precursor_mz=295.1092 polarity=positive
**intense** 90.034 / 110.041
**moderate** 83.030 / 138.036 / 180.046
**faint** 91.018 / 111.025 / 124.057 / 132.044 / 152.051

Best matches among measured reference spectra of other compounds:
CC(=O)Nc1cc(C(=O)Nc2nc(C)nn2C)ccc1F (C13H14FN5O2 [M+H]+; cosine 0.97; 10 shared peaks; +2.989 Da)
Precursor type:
[M+H]+
Composition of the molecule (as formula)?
C14H15FN2O4
Resolved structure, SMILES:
CC(=O)Nc1cc(C(=O)NCC2(C(=O)O)CC2)ccc1F
Identify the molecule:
1-{[(3-acetamido-4-fluorophenyl)formamido]methyl}cyclopropane-1-carboxylic acid
Instrument:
Bruker timsTOF Pro 2
Which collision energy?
60 eV
CCS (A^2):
167.9
